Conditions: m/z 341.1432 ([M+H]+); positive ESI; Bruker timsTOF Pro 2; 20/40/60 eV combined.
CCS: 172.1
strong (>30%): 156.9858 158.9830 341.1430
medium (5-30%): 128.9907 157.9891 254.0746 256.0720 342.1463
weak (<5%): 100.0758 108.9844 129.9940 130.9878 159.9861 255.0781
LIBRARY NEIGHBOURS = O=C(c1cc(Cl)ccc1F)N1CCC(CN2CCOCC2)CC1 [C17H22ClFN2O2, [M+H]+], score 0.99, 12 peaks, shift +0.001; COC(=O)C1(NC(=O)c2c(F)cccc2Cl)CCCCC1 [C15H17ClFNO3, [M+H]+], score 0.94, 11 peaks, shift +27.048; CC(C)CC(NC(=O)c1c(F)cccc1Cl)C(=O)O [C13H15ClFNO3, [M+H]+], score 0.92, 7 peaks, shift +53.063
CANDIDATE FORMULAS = C17H22ClFN2O2 (+1.6 ppm), C15H24N4OS2 (-9.5 ppm), C14H23ClF6 (-9.8 ppm); 57 CHNOPSFCl formulas within 10 ppm
FORMULA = C17H22ClFN2O2
FRAGMENTS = 254.0746 C13H14ClFNO+, 156.9858 C7H3ClFO+, 128.9907 C6H3ClF+
GROUPS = amide; tertiary amine; benzene ring; piperidine; morpholine; aryl fluoride; aryl chloride
SMILES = O=C(c1c(F)cccc1Cl)N1CCC(CN2CCOCC2)CC1
